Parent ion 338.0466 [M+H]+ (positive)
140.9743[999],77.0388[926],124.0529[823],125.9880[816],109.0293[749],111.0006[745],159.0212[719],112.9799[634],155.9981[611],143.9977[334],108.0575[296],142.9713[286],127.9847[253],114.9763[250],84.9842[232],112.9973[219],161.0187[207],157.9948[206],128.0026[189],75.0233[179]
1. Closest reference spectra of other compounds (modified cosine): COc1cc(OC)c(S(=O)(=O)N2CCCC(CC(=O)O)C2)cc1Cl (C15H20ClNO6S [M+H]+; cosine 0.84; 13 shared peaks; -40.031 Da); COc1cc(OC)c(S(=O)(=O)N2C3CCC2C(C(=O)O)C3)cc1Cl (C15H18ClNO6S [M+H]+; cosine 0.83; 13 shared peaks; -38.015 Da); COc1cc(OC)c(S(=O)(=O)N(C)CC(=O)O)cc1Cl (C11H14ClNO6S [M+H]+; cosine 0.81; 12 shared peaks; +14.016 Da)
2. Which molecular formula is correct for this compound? C12H16ClNO6S
3. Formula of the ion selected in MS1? C12H17ClNO6S+
4. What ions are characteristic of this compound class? 77.0388 = phenyl
5. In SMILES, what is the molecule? COc1cc(OC)c(S(=O)(=O)N(C)CCC(=O)O)cc1Cl
6. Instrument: Bruker timsTOF Pro 2
7. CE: 60 eV
8. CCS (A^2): 168.6
